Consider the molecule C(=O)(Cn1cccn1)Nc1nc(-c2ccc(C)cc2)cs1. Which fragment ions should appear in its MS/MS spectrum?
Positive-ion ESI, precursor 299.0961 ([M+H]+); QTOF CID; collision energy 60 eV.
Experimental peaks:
81.0450 [875] <C4H5N2+>
105.0702 [777]
115.0546 [293]
116.0619 [172]
117.0698 [187]
118.0676 [94]
130.0656 [85]
134.0189 [999]
147.0272 [182]
148.0344 [129]
149.0291 [195]
149.0424 [387]
164.0531 [101]
176.0530 [126] <C10H10NS+>
191.0637 [195] <C10H11N2S+>
203.0639 [94] <C11H11N2S+>
CCS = 169.4
